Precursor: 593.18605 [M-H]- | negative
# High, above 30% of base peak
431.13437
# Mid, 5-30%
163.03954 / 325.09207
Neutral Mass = 594.1949
Formula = C28H34O14
Diagnostic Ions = 163.03954 = coumarate
Rdbe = 12
Smiles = O=C(C=Cc1ccc(OC2OC(CO)C(O)C(O)C2O)cc1)OCc1ccc(OC2OC(CO)C(O)C(O)C2O)cc1
Name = Shancigusin I
Instrument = Orbitrap ID-X
Collision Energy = NCE 15%
